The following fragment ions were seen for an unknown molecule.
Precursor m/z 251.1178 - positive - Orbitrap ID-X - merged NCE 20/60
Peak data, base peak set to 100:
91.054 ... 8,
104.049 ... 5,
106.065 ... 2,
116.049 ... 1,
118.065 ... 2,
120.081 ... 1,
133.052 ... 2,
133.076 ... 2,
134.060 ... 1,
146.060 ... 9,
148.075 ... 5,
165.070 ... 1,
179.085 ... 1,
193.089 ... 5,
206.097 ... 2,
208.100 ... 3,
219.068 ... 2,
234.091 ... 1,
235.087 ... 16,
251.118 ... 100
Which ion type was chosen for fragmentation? [M+H]+. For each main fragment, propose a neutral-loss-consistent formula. 235.087 C15H11N2O+; 91.054 C7H7+. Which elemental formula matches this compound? C16H14N2O. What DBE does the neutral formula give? 11. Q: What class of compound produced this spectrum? Organoheterocyclic compounds > Diazanaphthalenes. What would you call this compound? Arborine. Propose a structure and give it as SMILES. c1cccc2c(=O)nc(Cc3ccccc3)n(C)c12. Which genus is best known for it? Glycosmis.
